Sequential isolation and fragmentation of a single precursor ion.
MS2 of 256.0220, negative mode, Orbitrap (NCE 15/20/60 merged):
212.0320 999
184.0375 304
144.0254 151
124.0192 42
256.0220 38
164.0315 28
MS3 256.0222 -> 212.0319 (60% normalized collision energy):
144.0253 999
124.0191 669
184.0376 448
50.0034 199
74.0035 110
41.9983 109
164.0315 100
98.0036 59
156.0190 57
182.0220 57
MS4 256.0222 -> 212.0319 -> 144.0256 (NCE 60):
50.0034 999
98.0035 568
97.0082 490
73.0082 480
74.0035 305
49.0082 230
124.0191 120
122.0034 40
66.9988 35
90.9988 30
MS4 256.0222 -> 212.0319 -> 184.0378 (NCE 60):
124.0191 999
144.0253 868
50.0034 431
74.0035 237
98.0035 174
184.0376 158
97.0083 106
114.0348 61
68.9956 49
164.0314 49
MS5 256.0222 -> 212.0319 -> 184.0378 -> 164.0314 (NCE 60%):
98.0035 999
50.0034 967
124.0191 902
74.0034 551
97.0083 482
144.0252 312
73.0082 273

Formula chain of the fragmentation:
C11H5F3NO3- -(CO2)-> C10H5F3NO- -(CO)-> C9H5F3N- -(FH)-> C9H4F2N-
ADDUCT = [M-H]-
FORMULA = C11H6F3NO3
SMILES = C(F)(F)(F)c1cccc(-c2ocnc2C(=O)O)c1
